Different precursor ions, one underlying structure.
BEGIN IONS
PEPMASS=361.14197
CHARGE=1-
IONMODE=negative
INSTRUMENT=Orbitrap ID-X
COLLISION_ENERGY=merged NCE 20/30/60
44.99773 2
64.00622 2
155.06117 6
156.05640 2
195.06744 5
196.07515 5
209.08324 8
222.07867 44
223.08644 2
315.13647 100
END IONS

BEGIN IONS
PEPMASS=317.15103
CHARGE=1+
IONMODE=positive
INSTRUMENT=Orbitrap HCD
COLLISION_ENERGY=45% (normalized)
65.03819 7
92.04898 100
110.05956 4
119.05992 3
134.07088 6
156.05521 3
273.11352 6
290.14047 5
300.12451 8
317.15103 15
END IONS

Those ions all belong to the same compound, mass 316.1438 from 361.14197 as [M+HCOO]-, 316.1438 from 317.15103 as [M+H]+.
formula: C18H16N6
fragments: from the [M+HCOO]- precursor, 315.13647 C18H15N6-, 222.07867 C12H8N5-, 209.08324 C12H9N4-, 196.07515 C11H8N4-, 195.06744 C11H7N4-
smiles: Cc1cccc(-n2ncc3c(NCc4cccnc4)ncnc32)c1
